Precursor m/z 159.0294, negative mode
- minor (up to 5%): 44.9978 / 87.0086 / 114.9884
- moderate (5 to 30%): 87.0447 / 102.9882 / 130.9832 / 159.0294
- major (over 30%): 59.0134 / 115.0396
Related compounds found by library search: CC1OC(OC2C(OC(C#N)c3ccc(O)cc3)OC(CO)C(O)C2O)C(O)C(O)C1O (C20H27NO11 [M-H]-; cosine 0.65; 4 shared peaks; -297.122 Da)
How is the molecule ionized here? [M-H]-
Molecular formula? C6H8O5
Chemical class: Keto acids and derivatives / Medium-chain keto acids and derivatives
Predicted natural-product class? Fatty acids; Fatty Acids and Conjugates; Dicarboxylic acids
Structure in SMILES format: O=C(O)C(=O)CCCC(=O)O
Substance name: 2-Oxoadipic acid
Which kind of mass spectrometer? Orbitrap ID-X
Energy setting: NCE 20
